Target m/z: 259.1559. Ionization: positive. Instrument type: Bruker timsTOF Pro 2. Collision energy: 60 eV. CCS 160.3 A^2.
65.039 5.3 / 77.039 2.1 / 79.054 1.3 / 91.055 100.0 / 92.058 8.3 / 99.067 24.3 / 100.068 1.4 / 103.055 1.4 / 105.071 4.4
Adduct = [M+H]+
Candidate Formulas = C6H20ClFN8 (+1.1 ppm), C14H18N4O (+2.2 ppm), C11H19FN4O2 (-2.2 ppm), C12H23N2O2P (-4.2 ppm); 10 CHNOPSFCl formulas within 10 ppm
Formula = C14H18N4O
Groups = amide; benzene ring
Name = 3-methyl-N-(4-methyl-4H-1,2,4-triazol-3-yl)-2-phenylbutanamide
Smiles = CC(C)C(C(=O)Nc1nncn1C)c1ccccc1
